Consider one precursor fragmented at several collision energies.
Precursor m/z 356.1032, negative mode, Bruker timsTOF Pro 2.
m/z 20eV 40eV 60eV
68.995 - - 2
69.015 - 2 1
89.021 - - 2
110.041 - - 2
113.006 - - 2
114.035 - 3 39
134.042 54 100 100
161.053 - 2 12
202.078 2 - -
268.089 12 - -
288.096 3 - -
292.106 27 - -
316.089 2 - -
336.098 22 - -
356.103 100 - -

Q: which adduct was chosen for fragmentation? [M-H]-
Peak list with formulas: 336.098 C16H13F3N3O2-; 292.106 C15H13F3N3-; 268.089 C15H11FN3O-; 161.053 C9H6FN2-
Best-fit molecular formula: C16H15F4N3O2
Q: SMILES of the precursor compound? O=C(O)C1CN(Cc2ccn(-c3ccc(F)cc3)n2)CC1C(F)(F)F
